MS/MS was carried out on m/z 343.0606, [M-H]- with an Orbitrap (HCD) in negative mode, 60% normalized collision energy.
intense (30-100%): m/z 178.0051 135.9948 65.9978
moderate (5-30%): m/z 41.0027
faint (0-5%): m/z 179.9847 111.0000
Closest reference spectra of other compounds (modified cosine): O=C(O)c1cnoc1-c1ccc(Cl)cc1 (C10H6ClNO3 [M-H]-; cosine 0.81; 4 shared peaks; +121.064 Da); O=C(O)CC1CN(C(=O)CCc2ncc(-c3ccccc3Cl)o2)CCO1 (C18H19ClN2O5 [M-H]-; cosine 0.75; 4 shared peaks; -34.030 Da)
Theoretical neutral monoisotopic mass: 344.0676
From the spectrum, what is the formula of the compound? C16H13ClN4O3
Main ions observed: 41.0027 C2HO-
Suggested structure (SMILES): Cn1nc(C(=O)NCc2cc(-c3ccc(Cl)cc3)on2)ccc1=O
